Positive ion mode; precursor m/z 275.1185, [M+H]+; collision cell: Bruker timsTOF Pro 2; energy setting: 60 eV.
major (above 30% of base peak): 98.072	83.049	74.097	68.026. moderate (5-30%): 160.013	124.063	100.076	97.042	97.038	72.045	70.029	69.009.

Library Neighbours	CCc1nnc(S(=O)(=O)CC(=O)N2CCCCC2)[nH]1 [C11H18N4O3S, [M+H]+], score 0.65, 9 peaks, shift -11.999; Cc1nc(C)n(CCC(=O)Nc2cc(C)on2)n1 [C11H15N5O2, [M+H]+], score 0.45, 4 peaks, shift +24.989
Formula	C10H18N4O3S
Smiles	CCc1nnc(S(=O)(=O)CC(=O)N(CC)CC)[nH]1
